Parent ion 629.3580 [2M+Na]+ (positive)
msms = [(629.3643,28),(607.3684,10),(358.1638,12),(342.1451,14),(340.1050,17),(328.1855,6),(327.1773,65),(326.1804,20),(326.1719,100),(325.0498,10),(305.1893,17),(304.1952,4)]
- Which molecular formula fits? C18H25NO3
- Which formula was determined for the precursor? C36H50N2NaO6+
- MS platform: Bruker timsTOF Pro 2
- Which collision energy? 20 eV
- CCS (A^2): 237.9
